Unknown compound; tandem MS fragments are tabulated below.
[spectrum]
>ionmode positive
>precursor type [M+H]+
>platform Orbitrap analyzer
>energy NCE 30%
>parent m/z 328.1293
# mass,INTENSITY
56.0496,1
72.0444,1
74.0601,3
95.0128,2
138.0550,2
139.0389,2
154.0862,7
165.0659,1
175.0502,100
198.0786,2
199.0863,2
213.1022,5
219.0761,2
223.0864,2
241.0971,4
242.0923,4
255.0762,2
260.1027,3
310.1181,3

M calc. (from [M+H]+): 328.1293 - 1.0073 = 327.1220 Da
Within 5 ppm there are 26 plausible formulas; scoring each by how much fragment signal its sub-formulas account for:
C17H17N3O4 +0.4 ppm, 100%
C10H17N9O2S -1.7 ppm, 80%
C12H18ClN7O2 +3.0 ppm, 91%
C14H18FN3O5 -3.1 ppm, 82%
C11H18N7O3P +3.5 ppm, 99%
Chosen: C17H17N3O4. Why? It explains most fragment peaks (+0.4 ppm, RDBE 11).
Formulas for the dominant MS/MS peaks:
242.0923 C13H12N3O2+, loss of C4H6O2
175.0502 C9H7N2O2+, loss of C8H11NO2
154.0862 C8H12NO2+, loss of C9H6N2O2
Spectrum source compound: Cn1c(=O)[nH]c2ccc(C(=O)N3CCOC(c4ccco4)C3)cc21, C17H17N3O4.
